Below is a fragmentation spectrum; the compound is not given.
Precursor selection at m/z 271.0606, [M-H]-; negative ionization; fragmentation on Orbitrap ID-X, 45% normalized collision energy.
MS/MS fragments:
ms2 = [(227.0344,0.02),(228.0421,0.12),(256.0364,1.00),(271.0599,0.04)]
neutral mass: 272.0685
precursor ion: C15H11O5-
fragments: 256.0364 C14H8O5-; 228.0421 C13H8O4-
neutral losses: CH3 (a methyl radical) to 256.0364
formula: C15H12O5
rdbe: 10
class: Benzopyrans / 1-benzopyrans
np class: Polyketides; Xanthones; Methyl xanthones
groups: phenol, methoxy, benzene ring
smiles: COc1cc(O)c2c(=O)c3c(C)cc(O)cc3oc2c1
name: Griseoxanthone C
main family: Trichocomaceae
